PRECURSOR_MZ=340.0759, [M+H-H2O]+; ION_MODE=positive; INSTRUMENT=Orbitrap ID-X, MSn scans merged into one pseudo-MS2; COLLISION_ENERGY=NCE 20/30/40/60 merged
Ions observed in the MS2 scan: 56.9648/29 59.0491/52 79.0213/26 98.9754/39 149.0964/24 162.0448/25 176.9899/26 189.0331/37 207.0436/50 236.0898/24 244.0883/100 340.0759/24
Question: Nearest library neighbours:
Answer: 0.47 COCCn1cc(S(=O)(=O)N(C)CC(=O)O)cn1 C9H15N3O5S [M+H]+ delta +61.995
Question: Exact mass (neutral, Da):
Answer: 357.0795
Question: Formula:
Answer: C14H16FN3O5S
Question: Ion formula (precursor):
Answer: C14H15FN3O4S+
Question: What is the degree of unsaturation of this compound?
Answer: 8
Question: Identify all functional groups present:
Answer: carboxylic acid; methoxy; aniline nitrogen; sulfonamide; benzene ring; pyrazole; aryl fluoride
Question: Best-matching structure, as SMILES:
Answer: COCCn1cc(S(=O)(=O)Nc2c(F)ccc(C)c2C(=O)O)cn1
